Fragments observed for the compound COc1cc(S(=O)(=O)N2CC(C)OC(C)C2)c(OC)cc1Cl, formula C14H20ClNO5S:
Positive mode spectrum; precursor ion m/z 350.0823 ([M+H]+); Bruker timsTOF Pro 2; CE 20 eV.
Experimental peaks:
Ion m/z	I(rel) [%]	annotation
98.097	72	C6H12N+
114.092	21	C6H12NO+
115.099	32	C6H13NO+
171.021	45	C8H8ClO2+
218.988	31	C8H8ClO3S+
234.983	43	C8H8ClO4S+
350.082	100	C14H21ClNO5S+
CCS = 175.4
